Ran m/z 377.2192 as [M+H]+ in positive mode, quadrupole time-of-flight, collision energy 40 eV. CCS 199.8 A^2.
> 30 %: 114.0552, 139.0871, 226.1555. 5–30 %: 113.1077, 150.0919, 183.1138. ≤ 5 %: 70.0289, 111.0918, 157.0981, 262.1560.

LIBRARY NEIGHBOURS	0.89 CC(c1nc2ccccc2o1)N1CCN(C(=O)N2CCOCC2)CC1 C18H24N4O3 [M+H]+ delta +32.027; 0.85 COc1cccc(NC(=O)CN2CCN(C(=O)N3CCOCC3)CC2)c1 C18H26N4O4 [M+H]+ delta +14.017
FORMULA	C19H28N4O4
PRECURSOR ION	C19H29N4O4+
FRAGMENTS	226.1555 C11H20N3O2+; 150.0919 C9H12NO+; 139.0871 C7H11N2O+; 114.0552 C5H8NO2+; 113.1077 C6H13N2+
GROUPS	amide; methoxy; tertiary amine; urea; benzene ring; piperazine; morpholine
SMILES	COc1ccccc1NC(=O)C(C)N1CCN(C(=O)N2CCOCC2)CC1
NAME	N-(2-methoxyphenyl)-2-[4-(morpholine-4-carbonyl)piperazin-1-yl]propanamide
